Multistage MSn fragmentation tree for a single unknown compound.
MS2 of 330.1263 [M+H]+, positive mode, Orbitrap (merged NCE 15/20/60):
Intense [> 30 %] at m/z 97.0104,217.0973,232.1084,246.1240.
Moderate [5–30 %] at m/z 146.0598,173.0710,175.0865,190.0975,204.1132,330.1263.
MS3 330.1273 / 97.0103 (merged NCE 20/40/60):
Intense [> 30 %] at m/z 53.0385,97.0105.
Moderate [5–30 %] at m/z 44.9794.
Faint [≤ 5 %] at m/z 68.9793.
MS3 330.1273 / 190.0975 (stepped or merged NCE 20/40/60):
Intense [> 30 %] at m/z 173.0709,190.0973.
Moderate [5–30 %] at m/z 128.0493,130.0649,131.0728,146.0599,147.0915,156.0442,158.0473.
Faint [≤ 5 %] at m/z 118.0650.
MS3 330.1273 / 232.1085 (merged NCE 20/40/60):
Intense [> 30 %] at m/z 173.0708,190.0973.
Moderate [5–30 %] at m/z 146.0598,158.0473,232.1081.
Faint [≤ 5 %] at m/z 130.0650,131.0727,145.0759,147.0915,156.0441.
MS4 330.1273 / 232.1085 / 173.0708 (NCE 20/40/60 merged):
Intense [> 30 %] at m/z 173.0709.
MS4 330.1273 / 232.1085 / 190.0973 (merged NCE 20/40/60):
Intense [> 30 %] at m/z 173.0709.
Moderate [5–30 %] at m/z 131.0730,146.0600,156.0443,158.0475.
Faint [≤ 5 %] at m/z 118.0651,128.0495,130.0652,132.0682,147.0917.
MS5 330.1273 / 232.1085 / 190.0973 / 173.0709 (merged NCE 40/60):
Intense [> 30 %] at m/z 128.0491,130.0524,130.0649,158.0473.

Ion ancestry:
C17H20N3O2S+, minus C12H15N3O2 gives C5H5S+
C17H20N3O2S+, minus C7H8OS gives C10H12N3O+
C17H20N3O2S+, minus C5H6S gives C12H14N3O2+, minus C2H5NO gives C10H9N2O+
C17H20N3O2S+, minus C5H6S gives C12H14N3O2+, minus C2H2O gives C10H12N3O+, minus H3N gives C10H9N2O+
- Which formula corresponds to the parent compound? C17H19N3O2S
- Identify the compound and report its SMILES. CC(=O)N1CCc2ccc(NC(=O)NCc3cccs3)cc2C1
